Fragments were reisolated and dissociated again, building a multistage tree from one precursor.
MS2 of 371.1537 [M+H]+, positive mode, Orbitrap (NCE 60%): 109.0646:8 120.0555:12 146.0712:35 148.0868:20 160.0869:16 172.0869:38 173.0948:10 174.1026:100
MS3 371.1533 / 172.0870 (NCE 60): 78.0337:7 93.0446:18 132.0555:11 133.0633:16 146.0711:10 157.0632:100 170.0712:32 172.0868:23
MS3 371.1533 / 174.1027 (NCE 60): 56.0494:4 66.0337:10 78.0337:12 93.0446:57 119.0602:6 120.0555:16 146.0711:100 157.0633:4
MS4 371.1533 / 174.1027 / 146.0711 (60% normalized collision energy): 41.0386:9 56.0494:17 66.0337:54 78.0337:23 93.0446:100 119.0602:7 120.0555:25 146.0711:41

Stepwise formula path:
C19H23N4O2S+, minus C9H13NO2S gives C10H10N3+
C19H23N4O2S+, minus C9H11NO2S gives C10H12N3+, minus C2H4 gives C8H8N3+
formula: C19H22N4O2S
smiles: CCn1c(C2CCN(S(=O)(=O)c3cccc(C)c3)C2)nc2cccnc21
name: 3-{3-ETHYL-3H-IMIDAZO[4,5-B]PYRIDIN-2-YL}-1-(3-METHYLBENZENESULFONYL)PYRROLIDINE
